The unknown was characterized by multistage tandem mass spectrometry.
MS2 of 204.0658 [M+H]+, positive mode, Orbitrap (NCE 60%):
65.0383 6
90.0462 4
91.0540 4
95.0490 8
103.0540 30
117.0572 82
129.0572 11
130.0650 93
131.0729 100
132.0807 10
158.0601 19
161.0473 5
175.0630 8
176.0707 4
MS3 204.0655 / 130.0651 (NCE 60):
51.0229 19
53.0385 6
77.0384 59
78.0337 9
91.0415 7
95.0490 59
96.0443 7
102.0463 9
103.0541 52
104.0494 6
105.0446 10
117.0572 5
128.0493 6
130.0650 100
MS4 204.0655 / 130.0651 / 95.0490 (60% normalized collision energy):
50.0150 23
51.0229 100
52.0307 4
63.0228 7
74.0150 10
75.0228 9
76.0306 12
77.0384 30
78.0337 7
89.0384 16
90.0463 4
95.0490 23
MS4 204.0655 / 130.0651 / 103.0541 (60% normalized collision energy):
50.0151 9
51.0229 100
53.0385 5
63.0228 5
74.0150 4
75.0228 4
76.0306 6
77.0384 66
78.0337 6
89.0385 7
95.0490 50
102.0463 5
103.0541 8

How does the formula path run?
C11H10NO3+, minus C2H2O3 gives C9H8N+, minus CHN gives C8H7+
State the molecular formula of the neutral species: C11H9NO3. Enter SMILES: Cc1nc(-c2ccco2)ccc1C(=O)O.
